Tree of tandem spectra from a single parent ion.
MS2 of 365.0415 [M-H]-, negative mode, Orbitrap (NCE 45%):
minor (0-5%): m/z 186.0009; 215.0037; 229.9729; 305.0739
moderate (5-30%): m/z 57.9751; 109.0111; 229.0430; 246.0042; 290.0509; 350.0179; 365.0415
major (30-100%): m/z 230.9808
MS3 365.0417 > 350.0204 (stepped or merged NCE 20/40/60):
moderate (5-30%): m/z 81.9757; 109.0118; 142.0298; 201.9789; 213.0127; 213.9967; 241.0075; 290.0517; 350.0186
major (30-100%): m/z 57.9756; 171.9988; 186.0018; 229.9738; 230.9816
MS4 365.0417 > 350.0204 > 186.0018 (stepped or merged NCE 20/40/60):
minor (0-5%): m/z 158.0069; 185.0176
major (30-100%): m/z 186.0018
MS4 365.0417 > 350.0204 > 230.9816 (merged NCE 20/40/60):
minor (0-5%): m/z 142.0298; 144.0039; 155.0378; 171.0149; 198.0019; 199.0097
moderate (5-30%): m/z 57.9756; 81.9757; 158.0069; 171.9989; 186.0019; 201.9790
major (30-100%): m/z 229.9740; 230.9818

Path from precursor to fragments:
C19H13N2O2S2- -(CH3)-> C18H10N2O2S2-
Question: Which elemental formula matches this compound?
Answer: C19H14N2O2S2
Question: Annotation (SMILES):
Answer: COc1ccc(-c2csc3[nH]c(=S)n(-c4ccccc4)c(=O)c23)cc1
